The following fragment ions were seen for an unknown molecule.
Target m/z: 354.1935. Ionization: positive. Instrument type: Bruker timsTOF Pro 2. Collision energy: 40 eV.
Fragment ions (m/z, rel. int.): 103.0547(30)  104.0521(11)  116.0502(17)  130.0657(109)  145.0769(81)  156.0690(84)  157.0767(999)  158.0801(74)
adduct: [M+H]+
formula: C19H23N5O2
smiles: CCn1cc(OC2COCC2NCc2nccn2-c2ccccc2)cn1
